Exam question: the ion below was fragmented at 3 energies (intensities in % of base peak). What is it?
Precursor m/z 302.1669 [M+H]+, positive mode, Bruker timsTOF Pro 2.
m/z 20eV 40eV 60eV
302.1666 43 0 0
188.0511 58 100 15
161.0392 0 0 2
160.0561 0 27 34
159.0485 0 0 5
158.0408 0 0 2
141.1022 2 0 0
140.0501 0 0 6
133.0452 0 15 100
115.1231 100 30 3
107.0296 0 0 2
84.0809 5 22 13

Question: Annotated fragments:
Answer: 188.0511 C11H7FNO+, 160.0561 C10H7FN+, 115.1231 C6H15N2+, 84.0809 C5H10N+
Question: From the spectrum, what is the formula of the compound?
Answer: C17H20FN3O
Question: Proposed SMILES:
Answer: CNCC1CCN(C(=O)c2c[nH]cc2-c2ccc(F)cc2)C1
